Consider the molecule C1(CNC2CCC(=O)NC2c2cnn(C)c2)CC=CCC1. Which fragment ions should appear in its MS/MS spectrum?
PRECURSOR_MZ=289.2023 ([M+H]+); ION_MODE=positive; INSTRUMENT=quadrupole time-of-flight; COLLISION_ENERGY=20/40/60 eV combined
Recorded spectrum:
Mass: 93.070; 95.060; 107.062; 108.067; 136.090; 150.106; 178.099; 185.092; 190.191; 191.070; 192.113; 214.031; 272.174
rel_int: 107; 75; 510; 523; 94; 567; 389; 62; 77; 64; 1000; 78; 512
annotation: C7H9+; C5H7N2+; C6H7N2+; C6H8N2+; -; -; -; -; -; -; C10H14N3O+; -; C16H22N3O+
CCS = 194.4
